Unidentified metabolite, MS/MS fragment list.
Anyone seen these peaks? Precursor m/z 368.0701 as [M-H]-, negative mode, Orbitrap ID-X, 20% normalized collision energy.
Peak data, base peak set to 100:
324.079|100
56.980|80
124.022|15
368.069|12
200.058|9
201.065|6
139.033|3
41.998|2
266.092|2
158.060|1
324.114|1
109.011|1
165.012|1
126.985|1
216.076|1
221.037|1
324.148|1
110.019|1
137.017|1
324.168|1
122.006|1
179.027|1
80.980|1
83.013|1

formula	C18H15N3O4S
smiles	c1(-c2ccccc2)noc(C)c1C(=O)NN=C(C)c1ccc(C(=O)O)s1
